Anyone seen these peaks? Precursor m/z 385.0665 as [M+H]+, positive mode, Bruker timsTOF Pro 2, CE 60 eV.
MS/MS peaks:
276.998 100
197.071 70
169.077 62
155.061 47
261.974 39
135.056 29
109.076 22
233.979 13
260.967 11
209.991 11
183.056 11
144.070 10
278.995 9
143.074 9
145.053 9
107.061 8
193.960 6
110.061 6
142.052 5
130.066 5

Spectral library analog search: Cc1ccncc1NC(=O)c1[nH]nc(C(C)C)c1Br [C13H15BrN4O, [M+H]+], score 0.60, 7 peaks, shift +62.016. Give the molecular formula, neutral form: C18H17BrN4O. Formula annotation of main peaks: 276.998 C12H10BrN2O+; 261.974 C11H7BrN2O+; 197.071 C12H9N2O+; 169.077 C11H9N2+; 135.056 C7H7N2O+. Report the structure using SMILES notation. c1(-n2ncc(C(=O)Nc3cnccc3C)c2CC)ccc(Br)cc1.
